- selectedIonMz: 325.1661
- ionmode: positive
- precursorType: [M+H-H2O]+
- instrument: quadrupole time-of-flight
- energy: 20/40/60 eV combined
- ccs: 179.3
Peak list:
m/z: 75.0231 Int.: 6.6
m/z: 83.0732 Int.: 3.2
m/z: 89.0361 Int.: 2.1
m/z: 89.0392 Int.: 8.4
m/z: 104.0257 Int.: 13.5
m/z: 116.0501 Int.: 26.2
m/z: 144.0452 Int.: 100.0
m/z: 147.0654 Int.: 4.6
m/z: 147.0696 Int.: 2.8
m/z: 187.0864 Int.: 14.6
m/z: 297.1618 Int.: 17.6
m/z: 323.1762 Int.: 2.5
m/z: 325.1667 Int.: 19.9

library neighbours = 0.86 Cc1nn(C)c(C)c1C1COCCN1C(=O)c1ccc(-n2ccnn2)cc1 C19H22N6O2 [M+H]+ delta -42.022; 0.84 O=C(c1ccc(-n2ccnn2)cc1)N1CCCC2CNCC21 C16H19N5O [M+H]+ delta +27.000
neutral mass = 342.1692
formula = C18H22N4O3
precursor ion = C18H21N4O2+
fragments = 144.0452 C9H6NO+, 116.0501 C8H6N+, 89.0392 C7H5+, 83.0732 C5H9N+, 75.0231 C6H3+
smiles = O=C(c1ccc(-n2ccnn2)cc1)N1CCOCC1C1CCCC1O
name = 2-{4-[4-(1H-1,2,3-triazol-1-yl)benzoyl]morpholin-3-yl}cyclopentan-1-ol
